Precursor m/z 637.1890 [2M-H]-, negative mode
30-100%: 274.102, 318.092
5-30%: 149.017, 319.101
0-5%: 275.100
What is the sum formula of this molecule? C15H17N3O3S
Annotated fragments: 318.092 C15H16N3O3S-; 274.102 C14H16N3OS-; 149.017 C7H5N2S-
Which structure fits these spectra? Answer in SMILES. CC1CCN(C(=O)c2ccc(-c3cc[nH]n3)s2)C(C(=O)O)C1
Q: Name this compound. 4-methyl-1-[5-(1H-pyrazol-3-yl)thiophene-2-carbonyl]piperidine-2-carboxylic acid
MS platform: Bruker timsTOF Pro 2
Collision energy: 40 eV
Collision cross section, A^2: 239.3
